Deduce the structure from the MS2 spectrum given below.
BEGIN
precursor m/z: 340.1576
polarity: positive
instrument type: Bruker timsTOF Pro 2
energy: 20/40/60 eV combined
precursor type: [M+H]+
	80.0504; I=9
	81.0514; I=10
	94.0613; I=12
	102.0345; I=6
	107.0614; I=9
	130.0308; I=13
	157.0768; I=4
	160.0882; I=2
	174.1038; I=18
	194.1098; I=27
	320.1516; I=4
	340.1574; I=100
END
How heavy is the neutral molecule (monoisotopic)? 339.1495
Deduce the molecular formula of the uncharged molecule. C18H18FN5O
Canonical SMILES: N#Cc1ccc(C(=O)NCC2CC(F)CN2Cc2ncccn2)cc1
Q: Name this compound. 4-cyano-N-{[(2S,4S)-4-fluoro-1-[(pyrimidin-2-yl)methyl]pyrrolidin-2-yl]methyl}benzamide
